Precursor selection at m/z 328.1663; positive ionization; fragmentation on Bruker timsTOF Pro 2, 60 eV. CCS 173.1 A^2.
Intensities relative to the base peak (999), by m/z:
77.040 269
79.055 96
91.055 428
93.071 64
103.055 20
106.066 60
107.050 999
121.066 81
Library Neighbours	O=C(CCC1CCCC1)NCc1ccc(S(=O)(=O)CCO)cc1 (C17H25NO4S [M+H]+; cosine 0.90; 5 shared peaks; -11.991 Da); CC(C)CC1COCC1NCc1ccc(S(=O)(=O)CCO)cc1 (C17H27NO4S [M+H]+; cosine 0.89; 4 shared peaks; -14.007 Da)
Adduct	[M+H]+
Candidate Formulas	C11H27ClN5O2P (-0.2 ppm), C15H22FN3O4 (-1.3 ppm), C18H21N3O3 (+2.2 ppm), C17H26ClNO3 (-3.4 ppm), C15H25N3O3S (-8.1 ppm); 36 CHNOPSFCl formulas within 10 ppm
Formula	C18H21N3O3
Name	2-[3-({[carbamoyl(phenyl)methyl]amino}methyl)phenoxy]-N-methylacetamide
Smiles	CNC(=O)COc1cccc(CNC(C(N)=O)c2ccccc2)c1
